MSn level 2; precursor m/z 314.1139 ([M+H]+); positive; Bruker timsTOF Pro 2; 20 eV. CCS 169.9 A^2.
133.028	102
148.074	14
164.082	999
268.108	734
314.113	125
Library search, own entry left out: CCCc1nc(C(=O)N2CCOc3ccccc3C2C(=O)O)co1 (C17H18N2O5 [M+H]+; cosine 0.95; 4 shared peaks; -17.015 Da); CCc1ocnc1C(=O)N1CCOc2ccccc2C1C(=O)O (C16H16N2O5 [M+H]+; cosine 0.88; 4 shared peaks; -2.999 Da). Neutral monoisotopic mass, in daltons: 313.1063. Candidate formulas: C16H15N3O4 (+1.2 ppm), C11H24ClN3OS2 (+5.4 ppm), C16H18ClF2NO (+6.8 ppm), C13H19N3O4S (-9.6 ppm); 45 CHNOPSFCl formulas within 10 ppm. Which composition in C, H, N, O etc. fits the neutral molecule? C16H15N3O4. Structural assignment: c1cccc2c1C(C(=O)O)N(C(=O)c1cc(C)ncn1)CCO2.
